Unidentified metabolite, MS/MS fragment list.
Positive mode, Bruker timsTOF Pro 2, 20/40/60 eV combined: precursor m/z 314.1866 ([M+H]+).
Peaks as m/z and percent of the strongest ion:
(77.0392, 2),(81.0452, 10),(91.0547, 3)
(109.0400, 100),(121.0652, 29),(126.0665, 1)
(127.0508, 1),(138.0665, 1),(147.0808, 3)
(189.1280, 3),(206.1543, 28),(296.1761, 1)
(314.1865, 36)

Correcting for [M+H]+, the parent compound comes out at 314.1866 - 1.0073 = 313.1793 Da.
Elemental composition C18H23N3O2 (+0.9 ppm, RDBE 9), picked from 26 formulas within 10 ppm.
How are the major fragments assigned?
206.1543 C13H20NO+, loss of C5H4N2O
147.0808 C10H11O+, loss of C8H13N3O
121.0652 C8H9O+, loss of C10H15N3O
109.0400 C5H5N2O+, loss of C13H19NO
81.0452 C4H5N2+, loss of C14H19NO2
Structural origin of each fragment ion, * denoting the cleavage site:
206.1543 *N1CCCCCC1c1ccc(OC)cc1
147.0808 *CCC(*)c1ccc(OC)cc1
121.0652 *C(*)c1ccc(OC)cc1
109.0400 *C(=O)c1c[nH]c(C)n1
This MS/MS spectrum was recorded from COc1ccc(C2CCCCCN2C(=O)c2c[nH]c(C)n2)cc1, which has the formula C18H23N3O2.
